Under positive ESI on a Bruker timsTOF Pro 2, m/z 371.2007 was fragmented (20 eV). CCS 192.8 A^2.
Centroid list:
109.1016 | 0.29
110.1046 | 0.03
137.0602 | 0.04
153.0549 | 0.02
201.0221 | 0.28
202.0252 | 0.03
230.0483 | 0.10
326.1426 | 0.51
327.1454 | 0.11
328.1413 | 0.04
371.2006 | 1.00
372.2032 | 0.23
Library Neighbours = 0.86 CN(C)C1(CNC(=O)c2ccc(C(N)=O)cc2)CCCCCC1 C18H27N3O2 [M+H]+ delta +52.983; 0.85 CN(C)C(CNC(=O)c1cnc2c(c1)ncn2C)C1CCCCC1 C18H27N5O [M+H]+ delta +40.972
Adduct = [M+H]+
Candidate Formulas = C16H24F2N6O2 (+1.5 ppm), C18H30N2O4S (+2.1 ppm), C20H28F2O4 (-5.8 ppm), C15H32ClFN4OS (-9.5 ppm); 61 CHNOPSFCl formulas within 10 ppm
Formula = C18H30N2O4S
Fragments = 326.1426 C16H24NO4S+, 201.0221 C8H9O4S+, 109.1016 C8H13+
Smiles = COc1ccc(S(=O)(=O)NCC2(N(C)C)CCCC(C)C2)cc1OC
